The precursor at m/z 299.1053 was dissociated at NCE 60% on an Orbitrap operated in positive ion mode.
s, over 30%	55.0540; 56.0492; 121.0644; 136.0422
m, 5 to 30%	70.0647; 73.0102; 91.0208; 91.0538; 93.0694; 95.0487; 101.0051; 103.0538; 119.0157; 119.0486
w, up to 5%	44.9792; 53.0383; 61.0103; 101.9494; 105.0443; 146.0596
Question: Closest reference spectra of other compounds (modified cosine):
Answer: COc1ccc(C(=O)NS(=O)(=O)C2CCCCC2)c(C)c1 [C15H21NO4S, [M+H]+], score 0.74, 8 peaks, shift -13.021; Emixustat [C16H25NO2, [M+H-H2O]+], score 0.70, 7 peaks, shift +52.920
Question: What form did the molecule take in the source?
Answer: [M+H]+
Question: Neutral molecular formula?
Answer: C13H18N2O4S
Question: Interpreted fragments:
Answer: 136.0422 C4H10NO2S+; 121.0644 C8H9O+; 119.0157 C4H7O2S+; 103.0538 C8H7+; 93.0694 C7H9+; 91.0538 C7H7+; 56.0492 C3H6N+; 55.0540 C4H7+
Question: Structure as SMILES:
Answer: O=S1(=O)CCC(NC(=O)NCCc2ccc(O)cc2)C1
